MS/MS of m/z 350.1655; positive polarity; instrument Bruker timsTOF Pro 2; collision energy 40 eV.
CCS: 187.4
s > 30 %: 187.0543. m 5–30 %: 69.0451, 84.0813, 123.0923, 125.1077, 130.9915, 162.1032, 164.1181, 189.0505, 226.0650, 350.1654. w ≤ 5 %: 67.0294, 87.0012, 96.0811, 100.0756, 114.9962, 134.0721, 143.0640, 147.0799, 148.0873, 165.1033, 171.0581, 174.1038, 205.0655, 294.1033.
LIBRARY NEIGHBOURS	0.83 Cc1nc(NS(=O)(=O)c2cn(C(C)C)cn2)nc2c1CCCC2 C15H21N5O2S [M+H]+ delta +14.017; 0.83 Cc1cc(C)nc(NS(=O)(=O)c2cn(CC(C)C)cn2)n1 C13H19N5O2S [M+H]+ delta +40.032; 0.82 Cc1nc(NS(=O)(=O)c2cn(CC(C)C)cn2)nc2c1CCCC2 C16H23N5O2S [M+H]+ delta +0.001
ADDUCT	[M+H]+
FORMULA	C16H23N5O2S
PRECURSOR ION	C16H24N5O2S+
GROUPS	sulfonamide; imidazole; pyrimidine
SMILES	c1(C2CC2)cc(CC)nc(NS(=O)(=O)c2cn(CC(C)C)cn2)n1
NAME	N-(4-cyclopropyl-6-ethylpyrimidin-2-yl)-1-(2-methylpropyl)-1H-imidazole-4-sulfonamide
